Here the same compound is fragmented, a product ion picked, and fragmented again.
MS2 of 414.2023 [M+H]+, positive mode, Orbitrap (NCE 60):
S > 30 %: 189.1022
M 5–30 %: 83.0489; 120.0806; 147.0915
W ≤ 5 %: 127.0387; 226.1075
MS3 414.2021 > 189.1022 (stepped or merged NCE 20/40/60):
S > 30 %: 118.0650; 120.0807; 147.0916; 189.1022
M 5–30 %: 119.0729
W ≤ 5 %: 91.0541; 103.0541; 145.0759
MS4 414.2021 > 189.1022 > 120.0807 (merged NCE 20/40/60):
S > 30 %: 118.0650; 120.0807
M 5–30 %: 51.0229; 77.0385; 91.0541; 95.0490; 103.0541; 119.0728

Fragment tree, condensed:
C22H28N3O5+ -(C11H15NO4)-> C11H13N2O+ -(C3H3NO)-> C8H10N+
Question: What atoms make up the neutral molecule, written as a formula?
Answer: C22H27N3O5
Question: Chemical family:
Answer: Organoheterocyclic compounds / Azaspirodecane derivatives
Question: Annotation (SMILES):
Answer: CC(=O)N1CCc2cc(N3CC(C(=O)N4CCC5(CC4)OCCO5)CC3=O)ccc21
Question: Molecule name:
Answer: 1-(1-ACETYL-2,3-DIHYDRO-1H-INDOL-5-YL)-4-{1,4-DIOXA-8-AZASPIRO[4.5]DECANE-8-CARBONYL}PYRROLIDIN-2-ONE
